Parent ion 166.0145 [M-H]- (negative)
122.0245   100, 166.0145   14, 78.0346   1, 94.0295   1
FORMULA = C7H5NO4
FRAGMENTS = 122.0245 C6H4NO2-
NEUTRAL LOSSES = CO2 (carbon dioxide) to 122.0245
CLASS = Organoheterocyclic compounds > Pyridines and derivatives > Pyridinecarboxylic acids and derivatives
SMILES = O=C(O)c1cccnc1C(=O)O
NAME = quinolinic acid
REPORTED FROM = Homo sapiens, Escherichia coli
INSTRUMENT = Orbitrap ID-X
COLLISION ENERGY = NCE 15%
